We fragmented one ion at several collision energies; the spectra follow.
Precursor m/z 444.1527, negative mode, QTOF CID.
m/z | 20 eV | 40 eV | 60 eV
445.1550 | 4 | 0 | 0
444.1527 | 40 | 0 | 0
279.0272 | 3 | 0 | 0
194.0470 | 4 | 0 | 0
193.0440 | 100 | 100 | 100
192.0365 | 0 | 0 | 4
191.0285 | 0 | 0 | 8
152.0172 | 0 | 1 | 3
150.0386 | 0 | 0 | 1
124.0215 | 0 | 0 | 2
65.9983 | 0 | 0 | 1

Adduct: [M-H]-
Formula: C21H27N5O2S2
Smiles: Cc1sc2nc(CSC(C)C(=O)N3CCCCC3c3cnn(C)c3)[nH]c(=O)c2c1C
